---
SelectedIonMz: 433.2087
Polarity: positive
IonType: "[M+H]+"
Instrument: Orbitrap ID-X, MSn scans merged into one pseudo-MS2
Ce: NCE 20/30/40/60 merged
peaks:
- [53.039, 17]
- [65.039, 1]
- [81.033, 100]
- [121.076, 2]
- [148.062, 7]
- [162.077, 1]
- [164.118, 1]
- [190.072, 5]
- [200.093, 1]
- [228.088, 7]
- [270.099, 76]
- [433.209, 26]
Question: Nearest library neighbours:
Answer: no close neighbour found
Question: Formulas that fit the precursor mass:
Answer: C22H32N4OS2 (-0.8 ppm), C20H36Cl2F2O3 (+1.1 ppm), C22H24N8O2 (-1.8 ppm); 77 CHNOPSFCl formulas within 5 ppm
Question: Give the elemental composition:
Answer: C22H24N8O2
Question: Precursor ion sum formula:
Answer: C22H25N8O2+
Question: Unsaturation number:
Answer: 15
Question: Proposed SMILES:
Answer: O=C(CCc1nnc2ccc(NCc3ccco3)nn12)N1CCN(c2ccccn2)CC1
